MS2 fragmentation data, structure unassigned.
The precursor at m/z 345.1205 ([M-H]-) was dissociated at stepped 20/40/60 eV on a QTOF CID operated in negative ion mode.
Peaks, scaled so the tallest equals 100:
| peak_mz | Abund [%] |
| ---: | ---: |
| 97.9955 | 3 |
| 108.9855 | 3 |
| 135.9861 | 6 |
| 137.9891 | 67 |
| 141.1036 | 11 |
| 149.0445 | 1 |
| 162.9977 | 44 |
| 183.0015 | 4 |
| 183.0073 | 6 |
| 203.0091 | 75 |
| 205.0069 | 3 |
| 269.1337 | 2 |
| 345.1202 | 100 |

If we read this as [M-H]-, the neutral should be 345.1205 + 1.0073 = 346.1278 Da.
78 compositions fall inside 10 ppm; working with C14H20F2N4O2S (+0.8 ppm; RDBE 6).
With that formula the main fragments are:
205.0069 C9H5N2O2S-, loss of C5H14F2N2
203.0091 C7H5F2N2OS-, loss of C7H14N2O
162.9977 C7H3N2OS-, loss of C7H16F2N2O
141.1036 C7H13N2O-, loss of C7H6F2N2OS
137.9891 C5H2N2OS-, loss of C9H17F2N2O
135.9861 C6H2NOS-, loss of C8H17F2N3O
For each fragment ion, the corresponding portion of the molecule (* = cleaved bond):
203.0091 *C(=O)Cc1csc(NCC(F)F)n1
141.1036 *N1CCCC(NC(C)=O)C1
137.9891 *Nc1nc(CC(*)=O)cs1
Verdict: CC(=O)NC1CCCN(C(=O)Cc2csc(NCC(F)F)n2)C1 (formula C14H20F2N4O2S).
